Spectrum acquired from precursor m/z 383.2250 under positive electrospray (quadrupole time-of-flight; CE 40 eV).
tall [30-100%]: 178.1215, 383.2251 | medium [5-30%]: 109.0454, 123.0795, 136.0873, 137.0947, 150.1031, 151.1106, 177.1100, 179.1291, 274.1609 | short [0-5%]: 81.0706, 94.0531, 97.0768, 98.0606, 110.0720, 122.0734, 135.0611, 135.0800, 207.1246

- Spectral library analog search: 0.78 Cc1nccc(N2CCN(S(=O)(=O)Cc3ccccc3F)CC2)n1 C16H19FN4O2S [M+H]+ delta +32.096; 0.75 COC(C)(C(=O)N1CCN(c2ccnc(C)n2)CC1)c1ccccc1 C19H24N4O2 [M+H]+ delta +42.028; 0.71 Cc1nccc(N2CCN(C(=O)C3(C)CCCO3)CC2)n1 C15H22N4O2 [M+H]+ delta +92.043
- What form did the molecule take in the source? [M+H]+
- Molecular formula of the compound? C22H27FN4O
- What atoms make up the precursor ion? C22H28FN4O+
- Can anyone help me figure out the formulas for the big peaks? 274.1609 C17H21FNO+; 179.1291 C9H15N4+; 178.1215 C11H16NO+; 177.1100 C12H14F+; 151.1106 C10H15O+; 136.0873 C7H10N3+; 123.0795 C8H11O+; 109.0454 C7H6F+
- Output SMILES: Cc1nccc(N2CCN(C(=O)C3(c4cccc(F)c4)CCCCC3)CC2)n1
- Identity: 4-{4-[1-(3-fluorophenyl)cyclohexanecarbonyl]piperazin-1-yl}-2-methylpyrimidine
